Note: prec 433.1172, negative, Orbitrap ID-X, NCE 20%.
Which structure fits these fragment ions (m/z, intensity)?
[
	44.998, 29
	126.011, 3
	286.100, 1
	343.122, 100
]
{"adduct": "[M+HCOO]-", "neutral_mass": "388.1190", "formula": "C20H21ClN2O4", "fragments": "343.122 C19H20ClN2O2-; 44.998 CHO2-", "groups": "amide, carbamate, benzene ring, aryl chloride", "smiles": "CCOc1ccc(CC(=O)NCC2CN(c3ccc(Cl)cc3)C(=O)O2)cc1"}
